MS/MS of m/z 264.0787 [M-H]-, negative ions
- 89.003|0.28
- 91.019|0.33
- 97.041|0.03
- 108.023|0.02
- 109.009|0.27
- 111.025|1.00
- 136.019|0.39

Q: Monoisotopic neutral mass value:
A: 265.0863
Q: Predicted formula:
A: C12H12FN3O3
Q: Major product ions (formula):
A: 111.025 C6H4FO-; 91.019 C6H3O-; 89.003 C6HO-
Q: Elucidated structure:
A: O=C(NCCc1nc(C)no1)c1cc(F)ccc1O
Q: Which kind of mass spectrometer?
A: Bruker timsTOF Pro 2
Q: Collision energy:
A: 60 eV
Q: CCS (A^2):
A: 160.9
